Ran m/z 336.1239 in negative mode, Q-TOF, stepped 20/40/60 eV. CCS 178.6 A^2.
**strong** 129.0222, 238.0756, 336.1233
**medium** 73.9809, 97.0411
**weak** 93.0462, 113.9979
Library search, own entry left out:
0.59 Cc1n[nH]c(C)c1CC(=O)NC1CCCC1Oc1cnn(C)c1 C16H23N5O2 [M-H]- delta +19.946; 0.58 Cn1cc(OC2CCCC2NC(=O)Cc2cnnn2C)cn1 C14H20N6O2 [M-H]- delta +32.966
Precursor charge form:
[M-H]-
So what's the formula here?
C15H20ClN5O2
Which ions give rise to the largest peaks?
238.0756 C11H13ClN3O-, 129.0222 C5H6ClN2-, 97.0411 C4H5N2O-
Degrees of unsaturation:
8
What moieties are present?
amide; pyrazole; aryl chloride
Structure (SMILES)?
CCc1n[nH]c(C(=O)NC2CCCC2Oc2cnn(C)c2)c1Cl
